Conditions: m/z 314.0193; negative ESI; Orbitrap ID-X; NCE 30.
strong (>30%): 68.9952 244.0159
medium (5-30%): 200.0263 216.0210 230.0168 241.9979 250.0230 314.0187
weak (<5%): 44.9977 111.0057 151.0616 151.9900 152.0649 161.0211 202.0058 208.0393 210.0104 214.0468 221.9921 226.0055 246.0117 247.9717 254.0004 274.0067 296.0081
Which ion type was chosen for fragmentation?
[M-H]-
Give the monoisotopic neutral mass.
315.0274
Provide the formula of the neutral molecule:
C14H9ClF3NO2
Hydrogen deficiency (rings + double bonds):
9
Chemotaxonomic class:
Benzoxazines
Biosynthetic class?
Alkaloids / Tryptophan alkaloids
Groups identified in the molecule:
carbamate, benzene ring, trifluoromethyl, aryl chloride, alkyne
Which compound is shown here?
efavirenz
Structure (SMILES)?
O=C1Nc2ccc(Cl)cc2C(C#CC2CC2)(C(F)(F)F)O1
Associated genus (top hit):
Stachybotrys
